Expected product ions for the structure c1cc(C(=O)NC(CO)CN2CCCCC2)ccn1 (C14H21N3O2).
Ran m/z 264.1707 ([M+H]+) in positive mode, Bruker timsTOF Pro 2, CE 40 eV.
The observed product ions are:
106.0291 (100, C6H4NO+), 179.0821 (77, C9H11N2O2+), 105.0450 (44, C6H5N2+), 78.0337 (35, C5H4N+), 98.0968 (23, C6H12N+), 131.0605 (14, C8H7N2+), 133.0767 (11, C8H9N2+), 86.0965 (9, C5H12N+), 161.0710 (6, C9H9N2O+), 124.1116 (5, C8H14N+), 75.0438 (4), 119.0605 (4, C7H7N2+), 123.0561 (4, C6H7N2O+)
